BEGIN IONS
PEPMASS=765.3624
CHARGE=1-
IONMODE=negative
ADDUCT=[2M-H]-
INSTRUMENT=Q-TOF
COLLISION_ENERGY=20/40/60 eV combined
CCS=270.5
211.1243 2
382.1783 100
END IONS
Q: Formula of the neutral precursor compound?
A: C21H25N3O4
Q: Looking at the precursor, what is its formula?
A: C42H49N6O8-
Q: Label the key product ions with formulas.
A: 382.1783 C21H24N3O4-
Q: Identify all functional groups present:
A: carboxylic acid, amide, benzene ring, morpholine, pyrazole
Q: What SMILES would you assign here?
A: CCc1ccc(-n2nc(C(=O)N3CC(C)OC(C(=O)O)C3)c3c2CCC3)cc1
